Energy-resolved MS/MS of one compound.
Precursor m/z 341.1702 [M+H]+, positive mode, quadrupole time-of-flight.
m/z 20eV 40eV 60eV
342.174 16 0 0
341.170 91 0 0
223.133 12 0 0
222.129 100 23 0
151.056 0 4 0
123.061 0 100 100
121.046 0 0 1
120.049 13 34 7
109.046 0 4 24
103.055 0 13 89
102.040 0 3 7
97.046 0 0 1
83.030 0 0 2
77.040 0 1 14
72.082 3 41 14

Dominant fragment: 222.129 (C13H17FNO+) at low energy, 123.061 (C8H8F+) at high energy.
1. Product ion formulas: 222.129 C13H17FNO+, 123.061 C8H8F+, 120.049 C4H10NOS+, 109.046 C7H6F+, 72.082 C4H10N+
2. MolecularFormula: C17H25FN2O2S
3. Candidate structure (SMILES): CC(C)(CNC(=O)CCc1cccc(F)c1)N1CCS(=O)CC1
